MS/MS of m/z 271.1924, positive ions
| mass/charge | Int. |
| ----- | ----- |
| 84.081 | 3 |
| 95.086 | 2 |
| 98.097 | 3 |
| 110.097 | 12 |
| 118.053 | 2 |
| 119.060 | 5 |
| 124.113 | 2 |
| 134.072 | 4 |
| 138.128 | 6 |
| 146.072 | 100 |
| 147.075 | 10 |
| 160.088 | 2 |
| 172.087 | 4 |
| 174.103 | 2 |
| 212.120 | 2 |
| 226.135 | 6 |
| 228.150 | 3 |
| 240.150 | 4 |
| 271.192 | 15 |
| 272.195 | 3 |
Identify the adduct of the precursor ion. [M+H]+. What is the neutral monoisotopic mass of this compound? 270.1844. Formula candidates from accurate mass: C13H23FN4O (-1.7 ppm), C16H22N4 (+2.5 ppm), C15H27ClN2 (-4.3 ppm), C10H24F2N4O2 (-6.0 ppm); 6 CHNOPSFCl formulas within 10 ppm. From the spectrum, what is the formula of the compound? C16H22N4. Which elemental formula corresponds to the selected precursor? C16H23N4+. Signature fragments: 84.081 = tetrahydropyridinium (piperidine type). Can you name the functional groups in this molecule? tertiary amine, benzene ring, piperidine, imidazole. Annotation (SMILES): CN1CCCC2CN(c3nc4ccccc4[nH]3)CCC21. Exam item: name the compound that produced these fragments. 6-(1H-1,3-benzodiazol-2-yl)-1-methyl-decahydro-1,6-naphthyridine. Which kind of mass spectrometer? Bruker timsTOF Pro 2. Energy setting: 40 eV. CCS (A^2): 164.0.
